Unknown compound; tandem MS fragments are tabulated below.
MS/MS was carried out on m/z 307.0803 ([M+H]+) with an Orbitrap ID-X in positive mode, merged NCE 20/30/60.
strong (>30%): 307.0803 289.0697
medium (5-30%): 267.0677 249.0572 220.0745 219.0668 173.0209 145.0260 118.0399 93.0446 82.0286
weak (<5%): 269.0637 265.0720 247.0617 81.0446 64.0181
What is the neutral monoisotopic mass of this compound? 306.0728
Determine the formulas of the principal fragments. 289.0697 C14H8F3N4+; 267.0677 C14H8FN4O+; 249.0572 C14H6FN4+; 220.0745 C13H8N4+; 219.0668 C13H7N4+; 173.0209 C8H4F3O+; 145.0260 C7H4F3+; 118.0399 C6H4N3+
State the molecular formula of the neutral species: C14H9F3N4O
Which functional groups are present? amide; benzene ring; pyridine; trifluoromethyl
Q: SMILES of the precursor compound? c1ccc(C(=O)Nc2cccn3ncnc23)c(C(F)(F)F)c1
What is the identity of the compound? N-{[1,2,4]TRIAZOLO[1,5-A]PYRIDIN-8-YL}-2-(TRIFLUOROMETHYL)BENZAMIDE
